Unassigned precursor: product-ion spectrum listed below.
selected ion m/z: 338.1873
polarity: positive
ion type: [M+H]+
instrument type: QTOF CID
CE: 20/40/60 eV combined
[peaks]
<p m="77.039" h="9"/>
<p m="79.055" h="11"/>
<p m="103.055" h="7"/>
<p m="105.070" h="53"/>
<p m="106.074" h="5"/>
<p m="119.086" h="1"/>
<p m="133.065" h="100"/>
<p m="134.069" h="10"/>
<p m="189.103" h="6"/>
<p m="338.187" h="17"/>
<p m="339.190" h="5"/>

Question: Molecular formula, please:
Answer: C20H23N3O2
Question: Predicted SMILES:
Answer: Cc1ccc(C)c(C(=O)Nc2cc(C(N)=O)ccc2N2CCCC2)c1
Question: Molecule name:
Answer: 3-(2,5-dimethylbenzamido)-4-(pyrrolidin-1-yl)benzamide
